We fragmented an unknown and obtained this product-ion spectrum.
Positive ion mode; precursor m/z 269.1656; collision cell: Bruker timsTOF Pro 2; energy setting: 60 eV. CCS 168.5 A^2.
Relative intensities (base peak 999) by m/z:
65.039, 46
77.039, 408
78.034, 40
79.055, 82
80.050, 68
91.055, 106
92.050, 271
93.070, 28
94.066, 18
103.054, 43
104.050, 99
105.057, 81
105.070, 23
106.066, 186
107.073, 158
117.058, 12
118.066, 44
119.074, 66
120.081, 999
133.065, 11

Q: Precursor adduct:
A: [M+H]+
Q: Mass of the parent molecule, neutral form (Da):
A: 268.1576
Q: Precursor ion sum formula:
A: C17H21N2O+
Q: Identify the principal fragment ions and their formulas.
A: 120.081 C8H10N+; 92.050 C6H6N+; 77.039 C6H5+
Q: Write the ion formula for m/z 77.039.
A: C6H5+
Q: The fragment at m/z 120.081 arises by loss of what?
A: C9H11NO
Q: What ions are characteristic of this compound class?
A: 91.055 = benzyl/tropylium; 77.039 = phenyl
Q: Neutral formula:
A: C17H20N2O
Q: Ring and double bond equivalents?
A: 9
Q: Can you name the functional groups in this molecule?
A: amide, benzene ring, pyridine
Q: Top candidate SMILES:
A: CCc1ccc(C(=O)NCCc2ccc(C)nc2)cc1
